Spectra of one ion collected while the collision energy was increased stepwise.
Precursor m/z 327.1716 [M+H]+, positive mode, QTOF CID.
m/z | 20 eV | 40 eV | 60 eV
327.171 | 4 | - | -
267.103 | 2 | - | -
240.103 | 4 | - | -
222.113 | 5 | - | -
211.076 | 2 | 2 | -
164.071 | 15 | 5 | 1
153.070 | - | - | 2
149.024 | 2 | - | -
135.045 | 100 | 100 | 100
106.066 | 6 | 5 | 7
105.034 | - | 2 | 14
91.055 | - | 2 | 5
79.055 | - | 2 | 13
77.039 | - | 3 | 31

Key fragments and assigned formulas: 164.071 C9H10NO2+; 135.045 C8H7O2+; 105.034 C7H5O+; 79.055 C6H7+; 77.039 C6H5+. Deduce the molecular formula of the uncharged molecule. C19H22N2O3. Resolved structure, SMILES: CC(C(=O)N(C)Cc1ccc2c(c1)OCO2)C(N)c1ccccc1.
